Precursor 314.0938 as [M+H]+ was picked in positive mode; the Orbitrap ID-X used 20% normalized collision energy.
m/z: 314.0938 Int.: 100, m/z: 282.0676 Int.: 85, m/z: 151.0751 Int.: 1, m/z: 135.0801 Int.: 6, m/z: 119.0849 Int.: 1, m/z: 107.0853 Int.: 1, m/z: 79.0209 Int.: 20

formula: C16H12FN3O3
precursor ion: C16H13FN3O3+
groups: ketone, methoxy, carbamate, benzene ring, imidazole, aryl fluoride
smiles: COC(=O)Nc1nc2ccc(C(=O)c3ccc(F)cc3)cc2[nH]1
name: Flubendazole
